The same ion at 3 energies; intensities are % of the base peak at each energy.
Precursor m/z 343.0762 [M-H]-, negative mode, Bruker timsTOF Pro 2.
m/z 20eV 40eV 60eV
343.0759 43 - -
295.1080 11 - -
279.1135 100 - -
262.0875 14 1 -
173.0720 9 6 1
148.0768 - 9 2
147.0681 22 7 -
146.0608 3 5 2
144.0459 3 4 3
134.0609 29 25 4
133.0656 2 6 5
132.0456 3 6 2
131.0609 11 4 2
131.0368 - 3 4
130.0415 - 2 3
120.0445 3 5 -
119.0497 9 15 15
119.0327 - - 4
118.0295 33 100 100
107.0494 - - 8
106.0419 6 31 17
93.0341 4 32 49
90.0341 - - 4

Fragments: 134.0609 C8H8NO-, 119.0497 C8H7O-, 118.0295 C7H4NO-, 106.0419 C7H6O-, 93.0341 C6H5O-
Formula: C17H16N2O4S
Smiles: C1Oc2ccccc2CC1NS(=O)(=O)Cc1noc2ccccc12
